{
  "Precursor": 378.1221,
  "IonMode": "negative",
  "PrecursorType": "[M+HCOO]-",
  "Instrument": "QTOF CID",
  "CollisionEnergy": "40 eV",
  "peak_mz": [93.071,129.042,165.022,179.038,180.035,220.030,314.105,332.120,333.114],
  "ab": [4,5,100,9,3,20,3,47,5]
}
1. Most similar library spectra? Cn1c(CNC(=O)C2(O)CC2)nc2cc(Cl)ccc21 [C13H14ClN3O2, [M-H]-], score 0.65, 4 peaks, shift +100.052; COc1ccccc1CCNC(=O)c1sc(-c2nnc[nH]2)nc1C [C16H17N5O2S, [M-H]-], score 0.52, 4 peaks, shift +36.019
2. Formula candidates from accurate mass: C14H24Cl2F3N (+0.3 ppm), C17H20ClN3O2 (-1.5 ppm), C10H17ClFN9O (+3.1 ppm), C15H19ClF3N3 (+5.8 ppm), C16H25Cl2NO2 (-7.0 ppm); 57 CHNOPSFCl formulas within 10 ppm
3. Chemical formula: C17H20ClN3O2
4. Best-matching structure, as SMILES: Cn1c(CNC(=O)C2CC23CCOCC3)nc2cc(Cl)ccc21
5. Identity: N-[(5-chloro-1-methyl-1H-1,3-benzodiazol-2-yl)methyl]-6-oxaspiro[2.5]octane-1-carboxamide
